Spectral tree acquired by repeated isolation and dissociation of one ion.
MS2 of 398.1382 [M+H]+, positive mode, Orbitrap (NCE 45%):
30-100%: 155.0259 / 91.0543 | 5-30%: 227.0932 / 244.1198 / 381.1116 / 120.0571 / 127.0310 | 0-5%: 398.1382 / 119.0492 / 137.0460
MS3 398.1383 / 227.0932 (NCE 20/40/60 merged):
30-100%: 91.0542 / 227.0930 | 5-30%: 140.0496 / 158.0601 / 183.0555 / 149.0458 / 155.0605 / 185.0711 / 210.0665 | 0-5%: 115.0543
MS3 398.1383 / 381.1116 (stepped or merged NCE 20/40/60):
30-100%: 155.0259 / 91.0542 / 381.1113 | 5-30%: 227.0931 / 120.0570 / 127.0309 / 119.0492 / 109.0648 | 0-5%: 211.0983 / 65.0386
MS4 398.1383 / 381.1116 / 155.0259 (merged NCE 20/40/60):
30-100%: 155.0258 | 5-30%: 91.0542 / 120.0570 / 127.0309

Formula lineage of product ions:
C20H21ClN5O2+, minus C8H10ClNO gives C12H11N4O+
C20H21ClN5O2+, minus H3N gives C20H18ClN4O2+, minus C12H10N4O gives C8H8ClO+
1. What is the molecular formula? C20H20ClN5O2
2. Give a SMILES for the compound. NC(=O)c1cnc(NCCc2ccc(O)c(Cl)c2)nc1NCc1ccccc1
